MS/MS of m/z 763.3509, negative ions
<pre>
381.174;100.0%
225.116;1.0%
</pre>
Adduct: [2M-H]-
Formula: C24H22N4O
Fragments: 381.174 C24H21N4O-
Smiles: O=C(Nc1cccc(-c2nnc3n2CCCCC3)c1)c1ccc2ccccc2c1
Instrument: Bruker timsTOF Pro 2
Collision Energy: stepped 20/40/60 eV
Ccs: 275.6
